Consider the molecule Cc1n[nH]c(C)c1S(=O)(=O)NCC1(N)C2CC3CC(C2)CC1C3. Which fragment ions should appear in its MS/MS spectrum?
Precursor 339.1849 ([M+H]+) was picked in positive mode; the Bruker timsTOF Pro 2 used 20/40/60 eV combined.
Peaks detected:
91.0550,2.7 105.0703,2.3[C8H9+] 111.0560,2.5
119.0862,3.9[C9H11+] 147.1175,2.7[C11H15+] 159.0229,53.4
161.0386,3.7 162.1284,6.2[C11H16N+] 163.1359,7.3[C11H17N+]
164.1440,65.9[C11H18N+] 180.1391,2.4 322.1592,100.0[C16H24N3O2S+]
339.1854,26.3[C16H27N4O2S+]
